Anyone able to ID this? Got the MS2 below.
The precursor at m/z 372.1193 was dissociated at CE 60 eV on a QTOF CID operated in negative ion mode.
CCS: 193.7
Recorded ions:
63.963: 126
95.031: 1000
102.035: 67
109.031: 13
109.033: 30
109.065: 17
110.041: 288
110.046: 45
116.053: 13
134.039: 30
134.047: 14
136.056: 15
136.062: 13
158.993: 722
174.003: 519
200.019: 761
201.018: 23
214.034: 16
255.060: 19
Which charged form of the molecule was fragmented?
[M-H]-
Neutral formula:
C19H20FN3O2S
Top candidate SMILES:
c1cc(F)ccc1S(=O)(=O)NC1CCN(Cc2ccccc2C#N)CC1
